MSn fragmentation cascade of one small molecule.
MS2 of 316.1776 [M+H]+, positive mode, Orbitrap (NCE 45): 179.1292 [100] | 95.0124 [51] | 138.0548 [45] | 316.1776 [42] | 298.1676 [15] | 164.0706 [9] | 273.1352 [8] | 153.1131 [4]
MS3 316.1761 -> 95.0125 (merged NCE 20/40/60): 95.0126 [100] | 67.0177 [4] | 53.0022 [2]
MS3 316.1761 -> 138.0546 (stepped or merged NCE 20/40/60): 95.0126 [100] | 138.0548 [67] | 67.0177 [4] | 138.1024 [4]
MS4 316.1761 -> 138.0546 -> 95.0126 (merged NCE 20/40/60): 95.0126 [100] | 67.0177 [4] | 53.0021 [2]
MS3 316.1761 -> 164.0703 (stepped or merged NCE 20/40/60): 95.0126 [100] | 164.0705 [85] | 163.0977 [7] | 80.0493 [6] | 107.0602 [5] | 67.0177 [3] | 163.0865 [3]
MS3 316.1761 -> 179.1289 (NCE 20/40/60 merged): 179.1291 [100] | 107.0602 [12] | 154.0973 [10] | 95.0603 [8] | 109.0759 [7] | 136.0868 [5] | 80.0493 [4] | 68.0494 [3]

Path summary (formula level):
C16H22N5O2+ -(C11H19N5)-> C5H3O2+
C16H22N5O2+ -(C9H14N4)-> C7H8NO2+ -(C2H5N)-> C5H3O2+
C16H22N5O2+ -(C7H12N4)-> C9H10NO2+
C16H22N5O2+ -(C7H7NO2)-> C9H15N4+
1. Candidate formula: C16H21N5O2
2. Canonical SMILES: Cc1cc(N(C)C)nc(N2CCN(C(=O)c3ccco3)CC2)n1
